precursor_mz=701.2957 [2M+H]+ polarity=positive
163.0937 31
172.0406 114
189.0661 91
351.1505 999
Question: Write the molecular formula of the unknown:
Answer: C21H19FN2O2
Question: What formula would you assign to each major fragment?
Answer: 351.1505 C21H20FN2O2+, 189.0661 C10H9N2O2+
Question: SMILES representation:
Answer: O=C(NC1CCC(c2ccc(F)cc2)C1)c1cc2ccccc2c(=O)[nH]1
Question: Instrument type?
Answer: Bruker timsTOF Pro 2
Question: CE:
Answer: 40 eV
Question: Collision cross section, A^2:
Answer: 275.3
